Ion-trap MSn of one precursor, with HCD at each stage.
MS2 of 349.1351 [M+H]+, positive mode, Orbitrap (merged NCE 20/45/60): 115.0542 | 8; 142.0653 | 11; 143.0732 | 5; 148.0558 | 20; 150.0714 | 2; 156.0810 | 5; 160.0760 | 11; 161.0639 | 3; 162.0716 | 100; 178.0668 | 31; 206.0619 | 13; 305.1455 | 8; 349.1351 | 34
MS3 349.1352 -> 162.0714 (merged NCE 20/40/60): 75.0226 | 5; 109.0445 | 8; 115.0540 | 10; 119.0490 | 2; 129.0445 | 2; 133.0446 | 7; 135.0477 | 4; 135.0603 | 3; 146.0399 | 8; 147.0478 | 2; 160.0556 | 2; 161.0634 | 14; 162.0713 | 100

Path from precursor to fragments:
C21H18FN2O2+ -(C11H9NO2)-> C10H9FN+
{"formula": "C21H17FN2O2", "smiles": "Cc1c(Cc2ccc3ccccc3n2)c2cc(F)ccc2n1CC(=O)O"}
